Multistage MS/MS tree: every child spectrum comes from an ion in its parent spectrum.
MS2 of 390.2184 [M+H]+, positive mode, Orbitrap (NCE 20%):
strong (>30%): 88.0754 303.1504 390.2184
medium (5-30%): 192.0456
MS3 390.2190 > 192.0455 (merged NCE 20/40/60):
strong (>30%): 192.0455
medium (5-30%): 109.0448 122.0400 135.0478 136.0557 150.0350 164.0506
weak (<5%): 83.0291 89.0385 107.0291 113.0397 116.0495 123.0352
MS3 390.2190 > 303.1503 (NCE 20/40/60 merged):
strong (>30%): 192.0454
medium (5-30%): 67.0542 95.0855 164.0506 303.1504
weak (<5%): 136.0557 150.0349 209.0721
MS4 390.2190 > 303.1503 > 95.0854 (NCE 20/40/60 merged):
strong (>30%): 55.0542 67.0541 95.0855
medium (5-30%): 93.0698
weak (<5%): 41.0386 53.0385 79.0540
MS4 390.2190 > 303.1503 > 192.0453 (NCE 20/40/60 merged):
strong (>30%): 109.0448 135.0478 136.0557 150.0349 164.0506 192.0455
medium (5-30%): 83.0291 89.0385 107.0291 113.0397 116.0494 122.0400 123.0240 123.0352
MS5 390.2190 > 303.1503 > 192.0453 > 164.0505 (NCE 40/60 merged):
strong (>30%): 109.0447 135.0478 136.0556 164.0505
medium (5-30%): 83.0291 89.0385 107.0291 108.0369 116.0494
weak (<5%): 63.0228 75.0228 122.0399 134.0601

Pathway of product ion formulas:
C21H29FN3O3+ -(C11H22N2O)-> C10H7FNO2+
C21H29FN3O3+ -(C4H9NO)-> C17H20FN2O2+ -(C10H9FN2O2)-> C7H11+
C21H29FN3O3+ -(C4H9NO)-> C17H20FN2O2+ -(C7H13N)-> C10H7FNO2+ -(CO)-> C9H7FNO+
Q: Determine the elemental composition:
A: C21H28FN3O3
Q: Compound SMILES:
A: O=C1CCc2cc(C(=O)NCC3(N4CCOCC4)CCCCC3)c(F)cc2N1
